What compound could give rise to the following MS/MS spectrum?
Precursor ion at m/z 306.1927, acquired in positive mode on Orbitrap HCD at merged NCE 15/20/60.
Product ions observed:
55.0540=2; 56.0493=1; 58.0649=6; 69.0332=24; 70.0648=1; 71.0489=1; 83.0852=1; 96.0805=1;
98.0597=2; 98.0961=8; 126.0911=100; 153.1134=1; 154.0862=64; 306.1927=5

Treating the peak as [M+H]+ leaves a neutral of 306.1927 - 1.0073 = 305.1854 Da.
Formula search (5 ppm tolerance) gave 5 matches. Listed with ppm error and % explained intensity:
C15H23N5O2 +0.8 ppm, 100%
C15H31NOS2 +2.3 ppm, 69%
C12H24FN5O3 -2.9 ppm, 100%
C10H24ClN9 +3.6 ppm, 40%
C13H28N3O3P -4.6 ppm, 100%
Equal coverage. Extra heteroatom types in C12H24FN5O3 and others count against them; C15H23N5O2 stands (+0.8 ppm, RDBE 7).
My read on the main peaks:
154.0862 C8H12NO2+, loss of C7H12N4
126.0911 C7H12NO+, loss of C8H12N4O
98.0961 C6H12N+, loss of C9H12N4O2
69.0332 C4H5O+, loss of C11H19N5O
58.0649 C3H8N+, loss of C12H16N4O2
Pieces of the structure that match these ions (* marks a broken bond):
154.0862 *C(=O)C(CC)N1CCCC1=O
126.0911 *C(CC)N1CCCC1=O
58.0649 *C1CN(*)C1
This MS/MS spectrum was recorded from c1(C)nc(C)n(C2CN(C(=O)C(CC)N3CCCC3=O)C2)n1, which has the formula C15H23N5O2.
